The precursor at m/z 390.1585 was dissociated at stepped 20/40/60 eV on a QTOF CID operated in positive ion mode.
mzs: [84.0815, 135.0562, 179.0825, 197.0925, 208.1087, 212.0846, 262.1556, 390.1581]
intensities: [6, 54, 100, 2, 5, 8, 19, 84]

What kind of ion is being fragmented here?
[M+H]+
What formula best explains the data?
C20H24ClN3O3
Which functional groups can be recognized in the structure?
amide, benzene ring, piperidine, pyrazole, aryl chloride
Tentative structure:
CC1Cc2c(C(=O)N3CCC(Oc4ccccc4Cl)CC3)n[nH]c2C(C)O1
